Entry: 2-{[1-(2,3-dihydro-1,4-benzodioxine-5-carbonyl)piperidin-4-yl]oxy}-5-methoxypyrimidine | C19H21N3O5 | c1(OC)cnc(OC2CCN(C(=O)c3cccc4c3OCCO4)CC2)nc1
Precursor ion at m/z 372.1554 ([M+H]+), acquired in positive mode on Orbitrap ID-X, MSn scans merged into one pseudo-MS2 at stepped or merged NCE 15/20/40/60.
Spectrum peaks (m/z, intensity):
163.0388 ... 100, 246.1124 ... 60, 107.0127 ... 25, 372.1550 ... 15, 67.0541 ... 9, 55.0178 ... 9, 107.0490 ... 7, 79.0541 ... 7, 51.0229 ... 5, 127.0500 ... 5, 95.0490 ... 5, 79.0177 ... 5, 110.0599 ... 4, 77.0385 ... 3, 149.0596 ... 3, 192.0654 ... 2, 63.0228 ... 2
